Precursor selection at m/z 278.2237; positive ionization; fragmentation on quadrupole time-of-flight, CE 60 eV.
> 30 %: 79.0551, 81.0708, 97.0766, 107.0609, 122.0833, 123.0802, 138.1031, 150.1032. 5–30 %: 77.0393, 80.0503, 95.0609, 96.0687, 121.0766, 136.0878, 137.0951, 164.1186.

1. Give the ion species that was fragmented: [M+H]+
2. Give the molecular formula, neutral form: C16H27N3O
3. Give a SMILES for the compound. CCc1cc(NCCCC2CCCCC2O)nc(C)n1
